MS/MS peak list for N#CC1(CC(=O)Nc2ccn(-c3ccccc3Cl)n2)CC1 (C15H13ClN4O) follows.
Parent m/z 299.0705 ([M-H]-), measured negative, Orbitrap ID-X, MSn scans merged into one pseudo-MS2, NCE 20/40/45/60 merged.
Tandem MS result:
50.003 3 C3N-
52.019 7 C3H2N-
80.050 8 C5H6N-
106.030 3 C6H4NO-
155.049 6 C9H5N3-
299.070 100 C15H12ClN4O-
